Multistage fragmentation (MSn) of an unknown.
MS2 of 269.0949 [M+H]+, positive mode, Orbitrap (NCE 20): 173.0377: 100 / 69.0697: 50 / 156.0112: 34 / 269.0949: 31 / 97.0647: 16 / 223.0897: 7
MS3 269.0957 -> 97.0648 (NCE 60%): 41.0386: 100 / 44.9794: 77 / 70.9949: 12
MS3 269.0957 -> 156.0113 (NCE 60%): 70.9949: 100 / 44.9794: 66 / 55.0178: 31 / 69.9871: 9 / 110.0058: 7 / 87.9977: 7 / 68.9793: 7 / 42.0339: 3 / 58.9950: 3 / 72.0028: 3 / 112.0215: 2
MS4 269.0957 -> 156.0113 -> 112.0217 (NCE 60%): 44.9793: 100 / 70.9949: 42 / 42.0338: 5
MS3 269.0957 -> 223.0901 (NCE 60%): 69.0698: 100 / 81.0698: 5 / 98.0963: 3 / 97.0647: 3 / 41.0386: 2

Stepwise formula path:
C12H17N2O3S+ -(C6H8N2O2S)-> C6H9O+
C12H17N2O3S+ -(C6H11NO)-> C6H6NO2S+ -(CO2)-> C5H6NS+
C12H17N2O3S+ -(CH2O2)-> C11H15N2OS+
{"formula": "C12H16N2O3S", "smiles": "O=C(O)Cc1csc(CNC(=O)C2CCCC2)n1"}
